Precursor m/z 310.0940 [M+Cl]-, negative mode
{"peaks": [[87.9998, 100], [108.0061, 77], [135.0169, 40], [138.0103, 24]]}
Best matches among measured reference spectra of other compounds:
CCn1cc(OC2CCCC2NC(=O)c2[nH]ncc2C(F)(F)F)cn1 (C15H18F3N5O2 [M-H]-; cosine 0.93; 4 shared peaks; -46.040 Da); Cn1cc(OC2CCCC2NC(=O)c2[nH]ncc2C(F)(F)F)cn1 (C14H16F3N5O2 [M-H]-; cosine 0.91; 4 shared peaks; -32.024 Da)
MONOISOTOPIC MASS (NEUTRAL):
275.1245
Formula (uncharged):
C12H16F3N3O
Product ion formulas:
138.0103 C5HFN3O-; 135.0169 C4H2F3N2-
Top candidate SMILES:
CC(C)C1CC(NC(=O)c2[nH]ncc2C(F)(F)F)C1
MS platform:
Orbitrap ID-X
CE:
NCE 60%
